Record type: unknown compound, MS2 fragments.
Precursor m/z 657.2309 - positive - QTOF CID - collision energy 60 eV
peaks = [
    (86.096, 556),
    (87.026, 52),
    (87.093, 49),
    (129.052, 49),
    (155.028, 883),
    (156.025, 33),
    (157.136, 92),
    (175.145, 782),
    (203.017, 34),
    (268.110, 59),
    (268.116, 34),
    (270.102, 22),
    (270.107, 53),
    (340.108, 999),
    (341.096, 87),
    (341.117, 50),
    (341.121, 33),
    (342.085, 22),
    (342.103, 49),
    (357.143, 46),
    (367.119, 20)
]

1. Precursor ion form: [2M+Na]+
2. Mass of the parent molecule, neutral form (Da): 317.1198
3. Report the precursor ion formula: C32H38N6NaO4S2+
4. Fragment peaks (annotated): 87.093 C4H11N2+; 86.096 C5H12N+
5. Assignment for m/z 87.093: C4H11N2+
6. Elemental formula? C16H19N3O2S
7. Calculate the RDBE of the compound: 9
8. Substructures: alcohol, urea, benzene ring, piperidine
9. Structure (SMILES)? O=C(Nc1csnc1-c1ccccc1)N1CCC(CO)CC1
